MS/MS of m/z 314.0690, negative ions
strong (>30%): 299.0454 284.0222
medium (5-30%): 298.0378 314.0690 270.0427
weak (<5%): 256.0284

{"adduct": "[M-H]-", "neutral_mass": "315.0775", "formula": "C16H14ClN3O2", "rdbe": "11", "class": "Diazanaphthalenes / Benzodiazines", "smiles": "COc1cc2ncnc(Nc3cccc(Cl)c3)c2cc1OC", "name": "Tyrphostin", "instrument": "Orbitrap ID-X", "collision_energy": "30% (normalized)"}
